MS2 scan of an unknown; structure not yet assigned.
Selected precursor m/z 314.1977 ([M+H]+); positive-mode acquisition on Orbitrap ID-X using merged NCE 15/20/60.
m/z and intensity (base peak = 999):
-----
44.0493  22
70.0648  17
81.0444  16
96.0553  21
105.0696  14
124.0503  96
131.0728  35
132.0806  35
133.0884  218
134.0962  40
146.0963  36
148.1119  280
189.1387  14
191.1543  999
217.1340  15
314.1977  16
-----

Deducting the [M+H]+ adduct from the precursor gives 314.1977 - 1.0073 = 313.1904 Da.
Candidates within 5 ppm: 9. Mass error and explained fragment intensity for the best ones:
C17H23N5O +0.5 ppm, 99%
C14H24FN5O2 -3.1 ppm, 100%
C15H28N3O2P -4.8 ppm, 100%
Tie-break: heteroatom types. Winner C17H23N5O (+0.5 ppm, RDBE 9); runner-up C14H24FN5O2 needs more element kinds.
Here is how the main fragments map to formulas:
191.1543 C12H19N2+, loss of C5H5N3O
148.1119 C10H14N+, loss of C7H10N4O
134.0962 C9H12N+, loss of C8H12N4O
133.0884 C9H11N+, loss of C8H13N4O
124.0503 C5H6N3O+, loss of C12H18N2
Result: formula C17H23N5O, SMILES Cc1cccc(N2CCN(C(=O)Nc3cnn(C)c3)CC2)c1C
